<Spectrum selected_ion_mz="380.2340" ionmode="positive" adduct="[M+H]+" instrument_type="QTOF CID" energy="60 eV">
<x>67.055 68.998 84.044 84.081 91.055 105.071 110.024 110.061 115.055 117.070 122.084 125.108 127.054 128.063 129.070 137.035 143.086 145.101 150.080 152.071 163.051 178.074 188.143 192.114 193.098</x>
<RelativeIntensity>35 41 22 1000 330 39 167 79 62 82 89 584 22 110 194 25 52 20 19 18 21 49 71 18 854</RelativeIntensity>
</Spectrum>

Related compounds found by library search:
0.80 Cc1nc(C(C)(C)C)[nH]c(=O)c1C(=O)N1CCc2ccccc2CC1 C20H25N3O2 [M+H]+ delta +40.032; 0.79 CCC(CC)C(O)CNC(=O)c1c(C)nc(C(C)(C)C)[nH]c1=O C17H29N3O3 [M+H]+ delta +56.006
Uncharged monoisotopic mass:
379.2260
Which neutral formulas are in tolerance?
C15H31ClFN7O (+1.2 ppm), C23H29N3O2 (+2.0 ppm), C18H35FNO4P (-5.4 ppm); 36 CHNOPSFCl formulas within 10 ppm
Anyone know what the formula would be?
C23H29N3O2
Fragment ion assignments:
193.098 C10H13N2O2+; 129.070 C10H9+; 125.108 C7H13N2+; 91.055 C7H7+; 84.081 C5H10N+
Do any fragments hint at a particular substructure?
91.055 = benzyl/tropylium, 84.081 = tetrahydropyridinium (piperidine type)
Suggested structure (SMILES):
Cc1nc(C(C)(C)C)[nH]c(=O)c1C(=O)N1C2CCC1CC(c1ccccc1)C2
Which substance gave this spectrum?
2-tert-butyl-6-methyl-5-[(1R,3R,5S)-3-phenyl-8-azabicyclo[3.2.1]octane-8-carbonyl]-3,4-dihydropyrimidin-4-one
